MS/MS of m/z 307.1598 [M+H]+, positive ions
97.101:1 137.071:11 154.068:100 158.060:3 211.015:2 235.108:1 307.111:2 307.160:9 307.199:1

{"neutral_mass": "306.1514", "candidate_formulas": "C20H19FN2 (-2.3 ppm), C9H21F3N4O4 (+3.4 ppm), C15H22N4OS (+3.6 ppm); 13 CHNOPSFCl formulas within 5 ppm", "formula": "C15H22N4OS", "groups": "amide; pyrazole; thiazole", "smiles": "c1(C)sc(C(C)(C)NC(=O)c2c(C)nn(C)c2C)nc1C", "name": "N-[2-(4,5-dimethyl-1,3-thiazol-2-yl)propan-2-yl]-1,3,5-trimethyl-1H-pyrazole-4-carboxamide", "instrument": "Orbitrap ID-X", "collision_energy": "NCE 15"}
